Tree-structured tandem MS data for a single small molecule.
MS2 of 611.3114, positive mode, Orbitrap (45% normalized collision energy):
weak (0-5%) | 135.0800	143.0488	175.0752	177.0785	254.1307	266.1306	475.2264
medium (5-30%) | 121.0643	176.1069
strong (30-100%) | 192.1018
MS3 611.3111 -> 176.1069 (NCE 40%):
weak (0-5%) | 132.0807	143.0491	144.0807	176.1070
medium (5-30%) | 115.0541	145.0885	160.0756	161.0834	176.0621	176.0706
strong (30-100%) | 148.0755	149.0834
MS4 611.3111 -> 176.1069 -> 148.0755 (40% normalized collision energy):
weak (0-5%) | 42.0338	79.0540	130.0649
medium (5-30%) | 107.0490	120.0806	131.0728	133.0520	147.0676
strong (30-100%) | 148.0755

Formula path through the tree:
C37H43N2O6+ -(C26H29NO5)-> C11H14NO+ -(C2H4)-> C9H10NO+
Adduct	[M+H]+
Formula	C37H42N2O6
Class	Isoquinolines and derivatives / Benzylisoquinolines
Name	Isoliensinine
Smiles	COc1ccc(CC2c3cc(Oc4cc(CC5c6cc(O)c(OC)cc6CCN5C)ccc4O)c(OC)cc3CCN2C)cc1
